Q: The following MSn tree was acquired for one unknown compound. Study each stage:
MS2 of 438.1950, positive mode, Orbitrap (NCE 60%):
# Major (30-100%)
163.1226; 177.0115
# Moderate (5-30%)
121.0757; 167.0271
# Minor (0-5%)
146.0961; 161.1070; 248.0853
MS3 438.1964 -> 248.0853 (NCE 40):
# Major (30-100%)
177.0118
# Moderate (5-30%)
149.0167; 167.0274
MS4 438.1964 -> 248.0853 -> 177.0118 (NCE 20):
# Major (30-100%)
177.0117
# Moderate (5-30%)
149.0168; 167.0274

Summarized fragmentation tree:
C23H28N5O2S+ -(C11H14N2O)-> C12H14N3OS+ -(C4H9N)-> C8H5N2OS+
{"adduct": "[M+H]+", "formula": "C23H27N5O2S", "smiles": "CCCC(NC(=O)c1cnc2snc(C)c2c1)C(=O)Nc1cccc(N2CCCC2)c1"}
